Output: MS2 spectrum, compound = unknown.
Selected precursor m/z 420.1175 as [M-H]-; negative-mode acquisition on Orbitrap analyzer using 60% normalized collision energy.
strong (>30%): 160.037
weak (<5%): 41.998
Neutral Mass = 421.1249
Formula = C20H18F3N3O4
Rdbe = 12
Smiles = O=C(NCC1CC(=O)N(c2ccc3c(c2)OCO3)C1)Nc1cccc(C(F)(F)F)c1
